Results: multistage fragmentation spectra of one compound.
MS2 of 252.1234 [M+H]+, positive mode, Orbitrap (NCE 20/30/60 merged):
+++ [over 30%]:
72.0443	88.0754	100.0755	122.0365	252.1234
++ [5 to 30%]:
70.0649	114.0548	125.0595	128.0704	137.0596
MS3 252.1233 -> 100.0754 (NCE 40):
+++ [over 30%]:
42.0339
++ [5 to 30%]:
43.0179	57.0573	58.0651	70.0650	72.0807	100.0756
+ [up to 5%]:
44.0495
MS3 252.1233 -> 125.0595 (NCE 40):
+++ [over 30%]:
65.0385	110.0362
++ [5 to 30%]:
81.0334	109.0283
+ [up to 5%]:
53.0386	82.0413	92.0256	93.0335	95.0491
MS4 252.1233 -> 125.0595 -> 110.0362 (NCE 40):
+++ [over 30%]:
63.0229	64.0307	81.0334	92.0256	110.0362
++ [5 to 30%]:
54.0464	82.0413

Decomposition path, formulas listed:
C13H18NO4+ -(C8H8O3)-> C5H10NO+
C13H18NO4+ -(C6H9NO2)-> C7H9O2+ -(CH3)-> C6H6O2+
Provide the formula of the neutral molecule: C13H17NO4. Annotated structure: COc1ccccc1OCC(=O)N1CC(C)(O)C1.
